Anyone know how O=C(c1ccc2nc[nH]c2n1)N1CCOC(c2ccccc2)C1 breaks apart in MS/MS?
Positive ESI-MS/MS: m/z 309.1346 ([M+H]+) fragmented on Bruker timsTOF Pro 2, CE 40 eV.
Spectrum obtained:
intense (over 30%): m/z 118.0406
moderate (5 to 30%): m/z 129.0704, 136.0511, 145.0514, 146.0355, 189.0775
faint (up to 5%): m/z 91.0543, 117.0706, 128.0625, 146.0968, 220.0869, 247.0979
